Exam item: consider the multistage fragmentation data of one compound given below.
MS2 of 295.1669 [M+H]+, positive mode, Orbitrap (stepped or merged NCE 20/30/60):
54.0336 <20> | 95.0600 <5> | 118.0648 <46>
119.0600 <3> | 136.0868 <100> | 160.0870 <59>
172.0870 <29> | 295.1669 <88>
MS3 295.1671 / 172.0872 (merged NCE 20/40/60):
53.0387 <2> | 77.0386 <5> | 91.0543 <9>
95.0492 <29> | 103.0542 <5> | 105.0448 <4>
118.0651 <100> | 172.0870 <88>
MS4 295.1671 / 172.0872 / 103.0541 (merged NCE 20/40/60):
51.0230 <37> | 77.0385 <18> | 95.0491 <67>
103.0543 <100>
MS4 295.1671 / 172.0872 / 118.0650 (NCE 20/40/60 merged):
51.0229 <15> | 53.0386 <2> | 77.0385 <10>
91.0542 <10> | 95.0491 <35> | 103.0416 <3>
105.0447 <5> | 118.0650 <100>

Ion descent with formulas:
C16H19N6+, minus C6H9N3 gives C10H10N3+, minus C2H2N2 gives C8H8N+
1. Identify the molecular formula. C16H18N6
2. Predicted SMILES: Cc1cc(NCc2nnc(-c3ccccc3)n2C)nc(C)n1
